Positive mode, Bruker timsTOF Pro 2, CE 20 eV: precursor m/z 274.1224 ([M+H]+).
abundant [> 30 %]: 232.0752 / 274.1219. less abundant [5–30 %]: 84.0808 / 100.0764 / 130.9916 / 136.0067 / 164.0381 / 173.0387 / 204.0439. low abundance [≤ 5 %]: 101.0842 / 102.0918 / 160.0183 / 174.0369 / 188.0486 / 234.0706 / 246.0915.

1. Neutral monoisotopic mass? 273.1147
2. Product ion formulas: 232.0752 C8H14N3O3S+, 164.0381 C5H10NO3S+, 100.0764 C5H10NO+
3. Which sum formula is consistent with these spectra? C11H19N3O3S
4. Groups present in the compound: sulfonamide, pyrazole
5. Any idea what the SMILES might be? CC(C)n1cc(S(=O)(=O)N2CCCOCC2)cn1
